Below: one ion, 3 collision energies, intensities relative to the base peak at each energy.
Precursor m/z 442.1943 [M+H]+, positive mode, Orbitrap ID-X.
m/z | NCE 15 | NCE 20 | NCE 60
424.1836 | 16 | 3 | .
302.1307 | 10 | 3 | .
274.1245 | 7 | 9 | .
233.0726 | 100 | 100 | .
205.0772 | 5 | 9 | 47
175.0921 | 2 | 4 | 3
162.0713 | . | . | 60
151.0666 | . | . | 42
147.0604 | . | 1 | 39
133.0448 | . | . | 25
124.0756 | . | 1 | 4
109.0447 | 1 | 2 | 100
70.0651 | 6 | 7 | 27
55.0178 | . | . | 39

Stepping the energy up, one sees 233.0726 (C12H10FN2O2+) lose its lead to 109.0447 (C7H6F+).
Determine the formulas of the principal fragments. 424.1836 C24H24F2N3O2+, 233.0726 C12H10FN2O2+, 205.0772 C11H10FN2O+, 162.0713 C10H9FN+, 151.0666 C8H8FN2+, 147.0604 C10H8F+, 133.0448 C9H6F+, 109.0447 C7H6F+. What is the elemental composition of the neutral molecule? C24H25F2N3O3. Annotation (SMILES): Cc1cc(-c2noc(CCC(=O)N3CCCC3CC(O)c3ccc(F)cc3)n2)ccc1F.
